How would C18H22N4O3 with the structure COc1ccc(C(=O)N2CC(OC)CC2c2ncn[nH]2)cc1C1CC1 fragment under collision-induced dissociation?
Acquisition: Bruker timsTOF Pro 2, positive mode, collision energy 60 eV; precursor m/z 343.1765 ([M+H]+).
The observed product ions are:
# m/z (Th)|INTENSITY
77.039|17
78.047|14
91.055|74
103.055|22
104.062|68
115.055|100
117.070|23
131.050|48
132.057|73
147.081|21
173.060|9
175.076|80
CCS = 182.8
